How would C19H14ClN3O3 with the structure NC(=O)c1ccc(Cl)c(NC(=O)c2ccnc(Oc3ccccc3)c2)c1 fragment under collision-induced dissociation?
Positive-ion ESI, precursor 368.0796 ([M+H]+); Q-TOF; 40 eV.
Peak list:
Product m/z,norm. int.,Annotation
104.050,4,C7H6N+
115.055,4,
142.066,9,C10H8N+
146.061,5,
170.060,7,C11H8NO+
171.068,7,
184.040,4,
194.047,4,
198.056,8,C12H8NO2+
231.092,8,
259.087,29,C17H11N2O+
286.074,26,
287.082,39,C18H11N2O2+
315.077,100,C19H11N2O3+
323.059,3,C18H12ClN2O2+
351.054,16,C19H12ClN2O3+
Collision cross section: 181.9
